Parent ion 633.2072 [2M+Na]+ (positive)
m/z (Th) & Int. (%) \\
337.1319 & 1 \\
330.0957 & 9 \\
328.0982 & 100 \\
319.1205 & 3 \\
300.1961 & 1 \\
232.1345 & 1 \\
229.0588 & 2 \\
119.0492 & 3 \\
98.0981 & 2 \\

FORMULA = C16H19NO3S
SMILES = C=CCN(C(=O)C1Cc2cc(C)ccc2S1(=O)=O)C1CC1
INSTRUMENT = Bruker timsTOF Pro 2
COLLISION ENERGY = 60 eV
CCS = 244.8
